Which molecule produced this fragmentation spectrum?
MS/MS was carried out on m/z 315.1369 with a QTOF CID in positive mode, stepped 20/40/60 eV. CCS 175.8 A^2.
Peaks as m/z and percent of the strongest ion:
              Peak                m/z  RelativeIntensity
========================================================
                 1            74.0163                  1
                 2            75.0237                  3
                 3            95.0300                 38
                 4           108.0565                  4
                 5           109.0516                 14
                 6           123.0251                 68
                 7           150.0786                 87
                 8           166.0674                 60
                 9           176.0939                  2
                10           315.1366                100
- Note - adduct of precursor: [M+H]+
- Annotated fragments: 166.0674 C9H9FNO+, 123.0251 C7H4FO+, 95.0300 C6H4F+
- Candidate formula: C15H15FN6O
- How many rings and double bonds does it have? 11
- Proposed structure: C(CNC(=O)c1cccc(F)c1)Nc1cc(C)nc2ncnn12
